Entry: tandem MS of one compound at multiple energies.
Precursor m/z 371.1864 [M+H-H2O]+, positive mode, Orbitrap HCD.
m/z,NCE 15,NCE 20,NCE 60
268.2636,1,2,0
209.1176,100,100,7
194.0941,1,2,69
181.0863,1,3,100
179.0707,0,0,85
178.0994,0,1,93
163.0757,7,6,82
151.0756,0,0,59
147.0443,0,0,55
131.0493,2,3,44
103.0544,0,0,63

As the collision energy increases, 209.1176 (C12H17O3+) gives way to 181.0863 (C10H13O3+) as the dominant ion.
Which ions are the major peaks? 209.1176 C12H17O3+; 194.0941 C11H14O3+; 181.0863 C10H13O3+; 179.0707 C10H11O3+; 178.0994 C11H14O2+; 163.0757 C10H11O2+; 151.0756 C9H11O2+; 147.0443 C9H7O2+. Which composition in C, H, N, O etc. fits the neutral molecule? C22H28O6. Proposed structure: COc1cc(C=CCO)ccc1OC(C)Cc1cc(OC)c(OC)c(OC)c1.
